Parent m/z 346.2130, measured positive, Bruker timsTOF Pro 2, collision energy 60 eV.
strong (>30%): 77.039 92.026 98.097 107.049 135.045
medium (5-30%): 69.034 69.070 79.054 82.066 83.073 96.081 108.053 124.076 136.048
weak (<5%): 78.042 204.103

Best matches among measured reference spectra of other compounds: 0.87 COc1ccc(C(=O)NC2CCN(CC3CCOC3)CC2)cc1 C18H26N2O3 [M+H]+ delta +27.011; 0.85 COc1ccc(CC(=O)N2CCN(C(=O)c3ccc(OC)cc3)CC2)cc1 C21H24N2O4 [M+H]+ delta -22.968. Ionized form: [M+H]+. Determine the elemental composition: C19H27N3O3. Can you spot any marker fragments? 135.045 = methylenedioxybenzyl or methoxybenzoyl, 77.039 = phenyl. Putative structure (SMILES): COc1cccc(C(=O)N2CCN(C(=O)C3CCN(C)C3C)CC2)c1. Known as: rac-1-[(2R,3R)-1,2-dimethylpyrrolidine-3-carbonyl]-4-(3-methoxybenzoyl)piperazine.
